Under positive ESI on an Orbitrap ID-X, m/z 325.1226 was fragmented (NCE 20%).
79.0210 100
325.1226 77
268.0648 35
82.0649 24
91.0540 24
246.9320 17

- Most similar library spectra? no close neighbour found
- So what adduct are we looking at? [M+H-H2O]+
- Top-ranked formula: C18H19ClN4O
- Which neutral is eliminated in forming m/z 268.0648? C3H7N
- What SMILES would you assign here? C[N+]1([O-])CCN(C2=Nc3cc(Cl)ccc3Nc3ccccc32)CC1
- Identify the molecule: Clozapine N-oxide
